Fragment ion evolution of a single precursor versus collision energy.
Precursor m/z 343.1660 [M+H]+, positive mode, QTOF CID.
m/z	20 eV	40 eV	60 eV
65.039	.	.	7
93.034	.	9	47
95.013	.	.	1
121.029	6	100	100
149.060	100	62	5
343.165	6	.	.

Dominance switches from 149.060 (C9H9O2+) to 121.029 (C7H5O2+) across the collision energy range.
{"formula": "C19H22N2O4", "smiles": "c1cc(C(=O)NC2CCN(C(=O)c3ccc(OCC)cc3)CC2)co1", "name": "N-[1-(4-ethoxybenzoyl)piperidin-4-yl]furan-3-carboxamide"}
